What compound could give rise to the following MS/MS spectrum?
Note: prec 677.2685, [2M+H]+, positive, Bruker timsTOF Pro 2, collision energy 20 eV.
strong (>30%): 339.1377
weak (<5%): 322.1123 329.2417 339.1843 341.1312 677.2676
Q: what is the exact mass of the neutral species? 338.1300. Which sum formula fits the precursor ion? C32H45N4O8S2+. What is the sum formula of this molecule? C16H22N2O4S. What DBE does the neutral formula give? 7. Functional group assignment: lactam; sulfonamide; benzene ring. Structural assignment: CC1(C)NC(=O)CCC1NS(=O)(=O)c1ccc2c(c1)CCCO2.
